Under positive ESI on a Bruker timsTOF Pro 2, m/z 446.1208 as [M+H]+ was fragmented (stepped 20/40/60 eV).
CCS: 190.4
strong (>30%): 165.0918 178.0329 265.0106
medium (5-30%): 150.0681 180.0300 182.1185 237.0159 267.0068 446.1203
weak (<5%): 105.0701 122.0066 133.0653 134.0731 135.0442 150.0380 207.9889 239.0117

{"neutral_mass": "445.1130", "precursor_ion": "C21H24N3O4S2+", "fragments": "237.0159 C10H9N2OS2+, 182.1185 C10H16NO2+, 165.0918 C10H13O2+", "formula": "C21H23N3O4S2", "groups": "amide; methoxy; thioether; benzene ring; thiophene; pyrimidine", "smiles": "COc1ccc(CCNC(=O)CSc2nc3sc4c(c3c(=O)[nH]2)CCC4)cc1OC"}
